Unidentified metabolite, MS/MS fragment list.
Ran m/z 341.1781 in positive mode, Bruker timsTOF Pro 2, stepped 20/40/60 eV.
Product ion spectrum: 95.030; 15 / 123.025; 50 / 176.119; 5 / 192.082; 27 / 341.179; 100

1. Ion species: [M+H]+
2. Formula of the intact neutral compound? C19H21FN4O
3. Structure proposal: Cc1cc(N2CCN(C(=O)c3ccc(F)cc3)CC2)nc(C2CC2)n1
4. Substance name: 2-cyclopropyl-4-[4-(4-fluorobenzoyl)piperazin-1-yl]-6-methylpyrimidine
